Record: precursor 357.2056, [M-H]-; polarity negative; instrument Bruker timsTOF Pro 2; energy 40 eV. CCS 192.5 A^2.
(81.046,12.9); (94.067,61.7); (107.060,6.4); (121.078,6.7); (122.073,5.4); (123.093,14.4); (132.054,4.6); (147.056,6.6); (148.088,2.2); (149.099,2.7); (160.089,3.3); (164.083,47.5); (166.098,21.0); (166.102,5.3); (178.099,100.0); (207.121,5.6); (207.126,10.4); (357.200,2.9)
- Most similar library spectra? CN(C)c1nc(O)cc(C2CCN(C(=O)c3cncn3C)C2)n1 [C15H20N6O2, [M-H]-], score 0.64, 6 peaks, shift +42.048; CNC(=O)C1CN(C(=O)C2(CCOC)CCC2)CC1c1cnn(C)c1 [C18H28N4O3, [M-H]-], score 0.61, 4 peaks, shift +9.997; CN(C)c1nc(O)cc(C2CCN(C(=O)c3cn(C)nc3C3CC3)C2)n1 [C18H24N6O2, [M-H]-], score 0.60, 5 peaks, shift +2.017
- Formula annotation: C18H26N6O2
- Peak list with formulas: 178.099 C9H12N3O-, 123.093 C7H11N2-, 121.078 C7H9N2-, 94.067 C6H8N-, 81.046 C4H5N2-
- Does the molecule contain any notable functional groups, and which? amide; pyrrolidine; pyrazole
- Candidate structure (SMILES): CNC(=O)C1CN(C(=O)c2c(C)n[nH]c2C(C)C)CC1c1cnn(C)c1
